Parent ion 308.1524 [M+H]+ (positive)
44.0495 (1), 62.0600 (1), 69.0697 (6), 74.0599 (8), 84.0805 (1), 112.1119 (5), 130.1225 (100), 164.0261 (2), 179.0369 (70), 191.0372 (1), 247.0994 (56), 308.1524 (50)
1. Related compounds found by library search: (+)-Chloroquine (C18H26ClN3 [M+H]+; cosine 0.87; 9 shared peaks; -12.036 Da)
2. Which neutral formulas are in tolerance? C16H22ClN3O (-0.1 ppm), C9H21F4N5S (-0.8 ppm), C11H19F2N5O3 (-1.5 ppm); 11 CHNOPSFCl formulas within 5 ppm
3. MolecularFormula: C16H22ClN3O
4. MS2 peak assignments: 247.0994 C14H16ClN2+; 179.0369 C9H8ClN2+; 130.1225 C7H16NO+; 112.1119 C7H14N+; 74.0599 C3H8NO+; 69.0697 C5H9+
5. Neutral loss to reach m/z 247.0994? C2H7NO
6. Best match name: Cletoquine
7. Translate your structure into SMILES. CC(CCCNCCO)Nc1ccnc2cc(Cl)ccc12
8. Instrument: Orbitrap ID-X
9. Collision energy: NCE 30
